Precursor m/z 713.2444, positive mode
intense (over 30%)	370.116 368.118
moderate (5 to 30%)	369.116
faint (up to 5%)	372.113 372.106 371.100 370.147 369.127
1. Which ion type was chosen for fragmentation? [2M+Na]+
2. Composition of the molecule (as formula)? C15H24ClN3O2S
3. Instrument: Bruker timsTOF Pro 2
4. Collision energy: stepped 20/40/60 eV
5. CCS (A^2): 265.5
